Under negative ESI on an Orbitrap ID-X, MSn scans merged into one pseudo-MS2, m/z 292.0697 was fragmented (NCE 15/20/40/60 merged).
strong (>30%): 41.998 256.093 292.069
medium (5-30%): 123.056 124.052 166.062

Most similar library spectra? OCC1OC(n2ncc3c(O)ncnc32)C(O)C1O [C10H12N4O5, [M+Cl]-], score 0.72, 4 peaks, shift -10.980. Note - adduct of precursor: [M+Cl]-. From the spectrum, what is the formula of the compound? C10H15N3O5. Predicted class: Nucleosides, nucleotides, and analogues > Pyrimidine nucleosides. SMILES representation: O=c1nc(N)c(C)cn1C1OC(CO)C(O)C1O. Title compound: 5-Methylcytidine.
